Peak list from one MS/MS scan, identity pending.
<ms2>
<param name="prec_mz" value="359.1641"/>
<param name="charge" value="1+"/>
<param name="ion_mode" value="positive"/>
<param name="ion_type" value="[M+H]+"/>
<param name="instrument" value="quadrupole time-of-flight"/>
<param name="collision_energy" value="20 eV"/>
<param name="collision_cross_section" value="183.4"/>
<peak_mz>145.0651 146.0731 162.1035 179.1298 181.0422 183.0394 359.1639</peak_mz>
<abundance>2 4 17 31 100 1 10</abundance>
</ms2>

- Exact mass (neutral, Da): 358.1560
- Report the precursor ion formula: C19H24ClN4O+
- Molecular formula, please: C19H23ClN4O
- What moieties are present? secondary amine, aniline nitrogen, benzene ring, piperidine, pyrimidine, aryl chloride
- 2D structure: Clc1cccc2c1OCCCC2NC1CCN(c2ncccn2)CC1
- What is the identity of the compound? N-(9-chloro-2,3,4,5-tetrahydro-1-benzoxepin-5-yl)-1-(pyrimidin-2-yl)piperidin-4-amine
